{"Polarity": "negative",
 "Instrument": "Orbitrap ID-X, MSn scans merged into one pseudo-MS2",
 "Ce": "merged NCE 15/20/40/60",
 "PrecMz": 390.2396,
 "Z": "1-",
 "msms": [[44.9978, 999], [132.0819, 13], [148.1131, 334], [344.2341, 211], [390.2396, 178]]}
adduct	[M+HCOO]-
neutral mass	345.2416
formula	C20H31N3O2
fragments	344.2341 C20H30N3O2-; 148.1131 C10H14N-
neutral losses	CH2O2 (formic acid from the adduct) to 344.2341
smiles	CC(C)(C)c1ccc(NC(=O)NCC2(N3CCOCC3)CCC2)cc1
